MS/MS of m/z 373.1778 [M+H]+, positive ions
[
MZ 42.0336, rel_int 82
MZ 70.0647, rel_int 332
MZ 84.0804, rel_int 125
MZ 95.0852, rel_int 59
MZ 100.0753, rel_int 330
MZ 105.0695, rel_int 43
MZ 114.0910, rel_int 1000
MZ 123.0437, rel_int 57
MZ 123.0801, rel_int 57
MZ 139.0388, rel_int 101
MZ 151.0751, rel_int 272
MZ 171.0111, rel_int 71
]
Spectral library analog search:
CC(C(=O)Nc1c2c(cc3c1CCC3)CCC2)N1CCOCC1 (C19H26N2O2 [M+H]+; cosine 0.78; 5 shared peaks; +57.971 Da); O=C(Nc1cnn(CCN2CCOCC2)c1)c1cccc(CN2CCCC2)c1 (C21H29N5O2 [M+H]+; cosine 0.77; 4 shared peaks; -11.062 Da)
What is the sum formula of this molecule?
C17H28N2O5S
Canonical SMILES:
CCOc1cc(S(=O)(=O)NCCN2CCOCC2)c(OCC)cc1C
Which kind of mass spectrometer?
Orbitrap ID-X
CE:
NCE 60%
